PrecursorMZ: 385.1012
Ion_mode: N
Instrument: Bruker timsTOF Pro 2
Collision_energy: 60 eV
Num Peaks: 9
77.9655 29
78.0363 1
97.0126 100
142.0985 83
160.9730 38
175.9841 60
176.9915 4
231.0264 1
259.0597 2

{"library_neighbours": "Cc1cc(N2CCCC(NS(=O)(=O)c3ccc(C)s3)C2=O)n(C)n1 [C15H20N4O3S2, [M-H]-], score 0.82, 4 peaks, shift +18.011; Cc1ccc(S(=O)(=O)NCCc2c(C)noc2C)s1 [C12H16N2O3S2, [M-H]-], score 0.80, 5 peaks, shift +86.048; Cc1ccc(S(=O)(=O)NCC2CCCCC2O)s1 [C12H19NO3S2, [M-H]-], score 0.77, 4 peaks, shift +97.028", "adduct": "[M-H]-", "formula": "C15H22N4O4S2", "fragments": "175.9841 C5H6NO2S2-, 160.9730 C5H5O2S2-, 142.0985 C6H12N3O-, 97.0126 C5H5S-, 77.9655 NO2S-", "smiles": "Cc1ccc(S(=O)(=O)N2CCN(CC(=O)NC(=O)NC3CC3)CC2)s1"}
